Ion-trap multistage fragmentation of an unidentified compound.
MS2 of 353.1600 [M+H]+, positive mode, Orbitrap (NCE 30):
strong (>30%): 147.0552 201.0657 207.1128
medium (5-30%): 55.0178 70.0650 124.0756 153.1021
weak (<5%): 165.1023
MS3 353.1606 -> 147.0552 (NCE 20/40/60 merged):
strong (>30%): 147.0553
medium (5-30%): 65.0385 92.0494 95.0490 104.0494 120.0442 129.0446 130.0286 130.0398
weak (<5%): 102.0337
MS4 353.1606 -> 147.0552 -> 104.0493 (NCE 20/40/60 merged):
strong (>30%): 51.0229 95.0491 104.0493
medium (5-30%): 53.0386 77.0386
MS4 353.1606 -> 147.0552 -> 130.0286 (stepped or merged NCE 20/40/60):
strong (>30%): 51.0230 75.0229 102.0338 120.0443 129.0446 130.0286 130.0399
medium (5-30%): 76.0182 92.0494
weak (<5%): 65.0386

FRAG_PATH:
C19H21N4O3+ -(C11H14N2O2)-> C8H7N2O+ -(CHNO)-> C7H6N+
C19H21N4O3+ -(C11H14N2O2)-> C8H7N2O+ -(H3N)-> C8H4NO+
FORMULA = C19H20N4O3
SMILES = Cc1cc(C2CCCN2C(=O)CCn2cnc3ccccc3c2=O)no1
NAME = 3-{3-[2-(5-methyl-1,2-oxazol-3-yl)pyrrolidin-1-yl]-3-oxopropyl}-3,4-dihydroquinazolin-4-one
